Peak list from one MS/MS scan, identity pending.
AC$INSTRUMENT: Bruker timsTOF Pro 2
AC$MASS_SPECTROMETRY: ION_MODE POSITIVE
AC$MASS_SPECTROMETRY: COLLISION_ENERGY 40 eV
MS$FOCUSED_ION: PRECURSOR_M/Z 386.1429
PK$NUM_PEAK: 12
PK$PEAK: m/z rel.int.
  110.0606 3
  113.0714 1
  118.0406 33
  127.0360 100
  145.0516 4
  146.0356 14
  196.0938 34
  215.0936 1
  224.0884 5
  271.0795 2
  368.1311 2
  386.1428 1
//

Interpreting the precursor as [M+H]+ gives M = 386.1429 - 1.0073, i.e. 385.1356 Da.
Within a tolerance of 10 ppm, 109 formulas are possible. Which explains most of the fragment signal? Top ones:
C14H23N7O2S2 +0.4 ppm, 100%
C10H19F3N9O2P +1.2 ppm, 100%
C19H17F2N5O2 +1.5 ppm, 100%
C13H19N7O7 +2.7 ppm, 100%
C18H22ClF2N3O2 -3.2 ppm, 100%
C13H19N7O7 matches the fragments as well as C19H17F2N5O2; still, the formula is C19H17F2N5O2 (+1.5 ppm, RDBE 13).
Sub-formulas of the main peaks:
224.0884 C12H12F2NO+, loss of C7H6N4O
196.0938 C11H12F2N+, loss of C8H6N4O2
127.0360 C7H5F2+, loss of C12H13N5O2
Correct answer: O=C(NC1CCCN(Cc2ccc(F)cc2F)C1=O)c1ccc2nc[nH]c2n1 with formula C19H17F2N5O2
